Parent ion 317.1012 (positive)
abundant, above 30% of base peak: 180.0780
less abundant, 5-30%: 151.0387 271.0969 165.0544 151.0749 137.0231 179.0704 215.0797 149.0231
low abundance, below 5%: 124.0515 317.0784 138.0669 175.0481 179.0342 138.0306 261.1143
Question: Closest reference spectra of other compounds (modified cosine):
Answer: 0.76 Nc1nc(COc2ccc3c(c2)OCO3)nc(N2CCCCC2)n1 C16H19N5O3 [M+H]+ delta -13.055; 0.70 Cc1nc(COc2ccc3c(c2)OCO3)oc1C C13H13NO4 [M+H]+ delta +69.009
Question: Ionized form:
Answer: [M+H]+
Question: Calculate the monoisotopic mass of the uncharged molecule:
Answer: 316.0947
Question: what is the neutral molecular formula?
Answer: C17H16O6
Question: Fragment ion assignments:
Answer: 271.0969 C16H15O4+, 180.0780 C10H12O3+, 179.0704 C10H11O3+, 165.0544 C9H9O3+, 151.0749 C9H11O2+, 151.0387 C8H7O3+, 149.0231 C8H5O3+, 137.0231 C7H5O3+
Question: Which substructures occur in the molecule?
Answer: ketone, methoxy, benzene ring
Question: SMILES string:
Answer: COc1ccc(C(=O)COc2ccc3c(c2)OCO3)cc1OC
Question: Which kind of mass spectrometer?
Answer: Orbitrap ID-X
Question: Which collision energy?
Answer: NCE 30
